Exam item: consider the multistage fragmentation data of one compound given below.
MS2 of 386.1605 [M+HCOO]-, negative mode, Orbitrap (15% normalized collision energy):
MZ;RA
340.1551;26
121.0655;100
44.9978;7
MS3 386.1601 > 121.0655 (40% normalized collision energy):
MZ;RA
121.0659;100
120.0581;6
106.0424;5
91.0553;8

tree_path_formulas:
C21H24NO6- -(C13H15NO5)-> C8H9O-
1. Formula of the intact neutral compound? C20H23NO4
2. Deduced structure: COC(=O)c1cccc(NC(=O)CCCOc2ccc(C)cc2C)c1
